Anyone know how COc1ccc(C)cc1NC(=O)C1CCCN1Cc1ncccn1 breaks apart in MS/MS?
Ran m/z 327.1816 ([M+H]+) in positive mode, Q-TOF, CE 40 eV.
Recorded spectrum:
strong (>30%): 162.103
medium (5-30%): 145.076
weak (<5%): 68.050
